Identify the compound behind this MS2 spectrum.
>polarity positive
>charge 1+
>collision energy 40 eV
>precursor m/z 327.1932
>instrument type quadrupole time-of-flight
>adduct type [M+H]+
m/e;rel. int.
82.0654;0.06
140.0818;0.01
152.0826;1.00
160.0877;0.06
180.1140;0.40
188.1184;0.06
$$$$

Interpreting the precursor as [M+H]+ gives M = 327.1932 - 1.0073, i.e. 326.1859 Da.
Neutral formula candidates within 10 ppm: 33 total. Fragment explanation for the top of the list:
C17H22N6O +1.3 ppm, 100%
C14H23FN6O2 -2.2 ppm, 100%
C15H27N4O2P -3.8 ppm, 100%
C16H26N2O5 +5.4 ppm, 100%
Coverage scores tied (C17H22N6O, C16H26N2O5); formula set to C17H22N6O (+1.3 ppm, RDBE 10).
Fragment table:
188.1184 C11H14N3+, loss of C6H9N3O
180.1140 C9H14N3O+, loss of C8H9N3
160.0877 C9H10N3+, loss of C8H13N3O
152.0826 C7H10N3O+, loss of C10H13N3
Explained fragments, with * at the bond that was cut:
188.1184 *CCCNc1nc(C)cc(C)c1C#N
180.1140 *CCCn1nc2n(c1=O)CCCC2
160.0877 *CNc1nc(C)cc(C)c1C#N
152.0826 *Cn1nc2n(c1=O)CCCC2
So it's Cc1cc(C)c(C#N)c(NCCCn2nc3n(c2=O)CCCC3)n1, which fits C17H22N6O.
